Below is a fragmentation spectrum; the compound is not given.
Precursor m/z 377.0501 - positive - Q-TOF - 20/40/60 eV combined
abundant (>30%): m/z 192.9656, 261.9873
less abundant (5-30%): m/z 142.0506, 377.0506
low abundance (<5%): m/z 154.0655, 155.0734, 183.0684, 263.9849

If [M+H]+ is correct, the neutral compound is 377.0501 - 1.0073 = 376.0428 Da.
The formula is C17H17BrN2O3 (+1.5 ppm, RDBE 10).
Going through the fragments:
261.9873 C12H9BrNO+, loss of C5H9NO2
155.0734 C11H9N+, loss of C6H9BrNO3
142.0506 C6H8NO3+, loss of C11H10BrN
The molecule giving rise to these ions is Cn1c(C(=O)N2CCC(C(=O)O)C2)ccc1-c1cccc(Br)c1 (C17H17BrN2O3).
